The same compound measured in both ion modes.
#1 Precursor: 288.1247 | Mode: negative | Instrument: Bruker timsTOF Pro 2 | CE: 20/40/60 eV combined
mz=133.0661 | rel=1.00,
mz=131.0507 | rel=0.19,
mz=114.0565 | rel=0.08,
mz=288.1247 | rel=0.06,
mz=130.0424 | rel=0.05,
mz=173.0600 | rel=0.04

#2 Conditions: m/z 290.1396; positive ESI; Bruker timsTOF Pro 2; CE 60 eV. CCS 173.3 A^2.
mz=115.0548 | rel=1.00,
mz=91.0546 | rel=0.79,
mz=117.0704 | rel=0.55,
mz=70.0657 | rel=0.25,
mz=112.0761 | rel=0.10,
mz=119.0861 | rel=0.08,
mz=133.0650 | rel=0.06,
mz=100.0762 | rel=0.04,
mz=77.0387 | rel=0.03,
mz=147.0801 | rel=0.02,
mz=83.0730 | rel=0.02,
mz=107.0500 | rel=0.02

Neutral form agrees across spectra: 289.1320 from 288.1247 as [M-H]-; 289.1323 from 290.1396 as [M+H]+.
formula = C16H19NO4
fragments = from the [M-H]- precursor, 173.0600 C11H9O2-; 133.0661 C9H9O-; 131.0507 C9H7O-; 130.0424 C9H6O-; 114.0565 C5H8NO2-
smiles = O=C(O)C1CCCN1C(=O)COc1ccc2c(c1)CCC2
name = (2R)-1-[2-(2,3-dihydro-1H-inden-5-yloxy)acetyl]pyrrolidine-2-carboxylic acid
